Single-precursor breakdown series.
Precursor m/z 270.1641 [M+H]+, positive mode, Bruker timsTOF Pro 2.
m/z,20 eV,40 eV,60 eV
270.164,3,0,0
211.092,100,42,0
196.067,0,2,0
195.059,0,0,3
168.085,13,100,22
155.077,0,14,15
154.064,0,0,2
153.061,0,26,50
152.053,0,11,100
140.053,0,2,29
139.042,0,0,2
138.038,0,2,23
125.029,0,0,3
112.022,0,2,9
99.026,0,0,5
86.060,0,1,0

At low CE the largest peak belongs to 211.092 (C10H15N2OS+); by high CE, 152.053 (C8H10NS+) is largest.
Product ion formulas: 211.092 C10H15N2OS+; 168.085 C9H14NS+; 155.077 C8H13NS+; 152.053 C8H10NS+; 140.053 C7H10NS+; 138.038 C7H8NS+. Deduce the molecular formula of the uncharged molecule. C13H23N3OS. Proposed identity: 1-[2-(4-tert-butyl-1,3-thiazol-2-yl)ethyl]-3-ethyl-3-methylurea. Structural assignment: c1(CCNC(=O)N(C)CC)nc(C(C)(C)C)cs1.
